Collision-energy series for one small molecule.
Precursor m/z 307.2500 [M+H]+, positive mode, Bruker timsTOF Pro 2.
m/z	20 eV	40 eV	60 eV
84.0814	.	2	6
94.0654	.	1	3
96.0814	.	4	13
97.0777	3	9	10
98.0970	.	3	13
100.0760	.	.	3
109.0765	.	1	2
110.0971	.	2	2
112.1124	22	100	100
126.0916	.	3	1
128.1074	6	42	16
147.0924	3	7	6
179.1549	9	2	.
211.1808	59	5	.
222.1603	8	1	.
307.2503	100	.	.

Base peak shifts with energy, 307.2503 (C17H31N4O+) first, then 112.1124 (C7H14N+) at the top of the ramp.
- Identify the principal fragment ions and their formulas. 211.1808 C12H23N2O+, 128.1074 C7H14NO+, 112.1124 C7H14N+, 98.0970 C6H12N+, 97.0777 C5H9N2+, 96.0814 C6H10N+
- State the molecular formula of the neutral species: C17H30N4O
- Structure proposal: Cc1[nH]c(C2CC(OC)CN2CCN2CCCCC2)nc1C
